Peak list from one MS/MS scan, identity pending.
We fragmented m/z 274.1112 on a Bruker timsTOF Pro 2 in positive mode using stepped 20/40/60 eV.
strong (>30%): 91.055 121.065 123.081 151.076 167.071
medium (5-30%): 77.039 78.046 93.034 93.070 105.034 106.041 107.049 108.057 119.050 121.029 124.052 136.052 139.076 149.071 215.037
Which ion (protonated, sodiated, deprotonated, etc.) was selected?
[M+H]+
Assigned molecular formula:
C12H19NO4S
Give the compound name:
2,5-dimethoxy-4-methyl-N-propylbenzene-1-sulfonamide
Annotation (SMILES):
c1(S(=O)(=O)NCCC)cc(OC)c(C)cc1OC
